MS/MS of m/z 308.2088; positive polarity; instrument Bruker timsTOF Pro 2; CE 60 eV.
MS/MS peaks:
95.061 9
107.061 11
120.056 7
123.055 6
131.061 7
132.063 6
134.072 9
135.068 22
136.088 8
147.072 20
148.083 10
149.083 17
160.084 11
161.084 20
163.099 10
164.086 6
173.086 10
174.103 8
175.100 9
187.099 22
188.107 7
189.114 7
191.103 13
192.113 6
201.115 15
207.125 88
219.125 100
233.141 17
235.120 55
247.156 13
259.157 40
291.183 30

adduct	[M+H]+
formula	C15H25N5O2
groups	methoxy; primary amine; aniline nitrogen; pyrrolidine; pyrimidine
smiles	COC1CC(CN)N(c2cc(N3CCCOCC3)ncn2)C1
